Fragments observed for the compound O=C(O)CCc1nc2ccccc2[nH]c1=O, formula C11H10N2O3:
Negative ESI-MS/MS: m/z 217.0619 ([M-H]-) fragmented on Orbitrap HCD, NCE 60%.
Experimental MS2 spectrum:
{"ms2": [[117.0461,5.7,"C7H5N2-"],[130.0538,91.9,"C8H6N2-"],[132.0331,9.3],[143.0617,7.5,"C9H7N2-"],[145.0774,11.1,"C9H9N2-"],[158.0488,100.0,"C9H6N2O-"],[162.0438,8.8],[171.0567,8.1,"C10H7N2O-"],[173.0724,27.2,"C10H9N2O-"]]}
